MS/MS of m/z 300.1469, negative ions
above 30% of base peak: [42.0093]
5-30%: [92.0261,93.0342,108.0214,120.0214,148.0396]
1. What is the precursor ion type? [M-H]-
2. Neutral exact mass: 301.1539
3. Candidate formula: C15H19N5O2
4. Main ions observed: 93.0342 C6H5O-, 92.0261 C4H2N3-
5. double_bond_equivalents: 9
6. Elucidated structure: CC(C)Oc1ccc(C(=O)N2CCC(c3nn[nH]n3)C2)cc1
7. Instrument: Orbitrap ID-X
8. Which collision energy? NCE 60%
